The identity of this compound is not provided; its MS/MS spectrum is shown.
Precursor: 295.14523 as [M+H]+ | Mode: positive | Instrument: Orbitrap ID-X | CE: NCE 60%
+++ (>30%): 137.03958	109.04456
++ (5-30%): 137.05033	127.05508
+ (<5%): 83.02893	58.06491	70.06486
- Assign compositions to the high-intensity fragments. 137.03958 C8H6FO+, 109.04456 C7H6F+
- m/z 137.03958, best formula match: C8H6FO+
- m/z 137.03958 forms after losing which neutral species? C7H14N2O2
- What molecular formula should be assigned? C15H19FN2O3
- Rings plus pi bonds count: 7
- Which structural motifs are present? carboxylic acid; amide; tertiary amine; benzene ring; aryl fluoride
- Report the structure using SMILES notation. Cc1cc(C(=O)N2CCCN(CC(=O)O)CC2)ccc1F
- Compound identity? 2-[4-(4-fluoro-3-methylbenzoyl)-1,4-diazepan-1-yl]acetic acid
